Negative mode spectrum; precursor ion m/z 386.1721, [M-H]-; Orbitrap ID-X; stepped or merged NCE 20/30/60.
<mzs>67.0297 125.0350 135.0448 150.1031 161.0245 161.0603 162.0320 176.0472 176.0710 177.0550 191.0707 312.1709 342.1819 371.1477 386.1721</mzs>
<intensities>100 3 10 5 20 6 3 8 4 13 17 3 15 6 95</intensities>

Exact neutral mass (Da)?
387.1794
What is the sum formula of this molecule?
C20H25N3O5
Parent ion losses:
CO2 (carbon dioxide) to 342.1819
Structure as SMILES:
C(=O)(CCc1cccc(OC)c1OC)N1CCC(n2cc(C(=O)O)cn2)CC1
